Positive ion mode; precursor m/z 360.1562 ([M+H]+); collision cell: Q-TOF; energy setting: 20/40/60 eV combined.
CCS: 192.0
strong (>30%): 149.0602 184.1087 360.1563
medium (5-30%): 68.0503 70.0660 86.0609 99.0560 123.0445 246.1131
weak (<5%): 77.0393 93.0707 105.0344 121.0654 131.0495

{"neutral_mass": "359.1481", "precursor_ion": "C18H22N3O5+", "fragments": "246.1131 C14H16NO3+; 184.1087 C8H14N3O2+; 149.0602 C9H9O2+", "diagnostic_ions": "77.0393 = phenyl; 70.0660 = pyrrolinium (proline/pyrrolidine immonium)", "formula": "C18H21N3O5", "rdbe": "10", "groups": "amide, alcohol, benzene ring, pyrrolidine, pyrazole", "smiles": "Cn1cc(OC2CN(C(=O)Cc3ccc4c(c3)OCCO4)CC2O)cn1"}
